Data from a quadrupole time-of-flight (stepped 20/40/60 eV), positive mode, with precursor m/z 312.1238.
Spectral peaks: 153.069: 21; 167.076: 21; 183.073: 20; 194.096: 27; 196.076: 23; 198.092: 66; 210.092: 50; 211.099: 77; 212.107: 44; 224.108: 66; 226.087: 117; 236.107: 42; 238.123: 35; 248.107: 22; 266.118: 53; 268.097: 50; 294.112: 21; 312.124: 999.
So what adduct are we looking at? [M+H]+. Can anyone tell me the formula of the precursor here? C18H18NO4+. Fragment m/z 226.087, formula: C14H12NO2+. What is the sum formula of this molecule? C18H17NO4. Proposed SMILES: O=C(O)C1CCOC1c1cncc(-c2cccc3c2OCC3)c1.
